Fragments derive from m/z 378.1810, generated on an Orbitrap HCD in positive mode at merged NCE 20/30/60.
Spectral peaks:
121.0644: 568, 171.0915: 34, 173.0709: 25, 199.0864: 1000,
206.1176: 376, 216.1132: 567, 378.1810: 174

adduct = [M+H]+
formula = C22H23N3O3
groups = amide; methoxy; benzene ring
smiles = c1(=O)ccc(-c2ccccc2)nn1CCNC(=O)CCc1ccc(OC)cc1
